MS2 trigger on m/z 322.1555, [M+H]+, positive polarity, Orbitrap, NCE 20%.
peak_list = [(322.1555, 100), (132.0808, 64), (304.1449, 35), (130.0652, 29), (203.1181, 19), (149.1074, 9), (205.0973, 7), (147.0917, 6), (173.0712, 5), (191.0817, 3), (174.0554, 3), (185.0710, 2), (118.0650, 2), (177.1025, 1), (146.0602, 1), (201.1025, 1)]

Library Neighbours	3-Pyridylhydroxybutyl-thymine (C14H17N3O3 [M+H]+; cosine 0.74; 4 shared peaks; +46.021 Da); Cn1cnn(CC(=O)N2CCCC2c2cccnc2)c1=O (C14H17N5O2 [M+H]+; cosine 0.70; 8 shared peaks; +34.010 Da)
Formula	C19H19N3O2
Fragments	304.1449 C19H18N3O+, 132.0808 C9H10N+, 130.0652 C9H8N+
Neutral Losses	H2O (water) to 304.1449
Smiles	c1ccccc1C1=NOC(C(=O)N2CCCC2c2cccnc2)C1
